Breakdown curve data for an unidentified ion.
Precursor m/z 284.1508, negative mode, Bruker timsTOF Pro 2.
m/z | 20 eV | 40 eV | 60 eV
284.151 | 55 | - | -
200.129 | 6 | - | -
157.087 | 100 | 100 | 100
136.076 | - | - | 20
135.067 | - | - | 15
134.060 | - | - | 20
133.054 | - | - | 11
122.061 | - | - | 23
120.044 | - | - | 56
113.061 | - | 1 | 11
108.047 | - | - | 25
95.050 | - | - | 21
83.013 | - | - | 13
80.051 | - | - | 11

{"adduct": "[M-H]-", "fragments": "157.087 C8H13O3-, 133.054 C8H7NO-, 122.061 C7H8NO-, 113.061 C6H9O2-, 108.047 C6H6NO-, 95.050 C6H7O-, 83.013 C4H3O2-, 80.051 C5H6N-", "formula": "C14H23NO5", "smiles": "CC1OC(C)C(C(=O)N2CCOC(CC(=O)O)C2)C1C", "name": "2-[4-(2,4,5-trimethyloxolane-3-carbonyl)morpholin-2-yl]acetic acid"}
